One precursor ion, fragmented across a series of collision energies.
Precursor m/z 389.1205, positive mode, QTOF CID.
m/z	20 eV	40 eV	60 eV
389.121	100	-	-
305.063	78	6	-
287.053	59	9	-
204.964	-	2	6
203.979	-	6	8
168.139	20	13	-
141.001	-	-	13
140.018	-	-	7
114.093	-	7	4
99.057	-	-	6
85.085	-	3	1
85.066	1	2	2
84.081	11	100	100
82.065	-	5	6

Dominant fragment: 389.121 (C16H25N2O5S2+) at low energy, 84.081 (C5H10N+) at high energy.
Ion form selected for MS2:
[M+H]+
Can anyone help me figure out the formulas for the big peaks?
305.063 C11H17N2O4S2+; 287.053 C11H15N2O3S2+; 168.139 C10H18NO+; 141.001 C6H5O2S+; 84.081 C5H10N+
Top-ranked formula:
C16H24N2O5S2
Deduced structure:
Cc1csc(C(=O)O)c1S(=O)(=O)NC1CCN(C(=O)C(C)(C)C)CC1
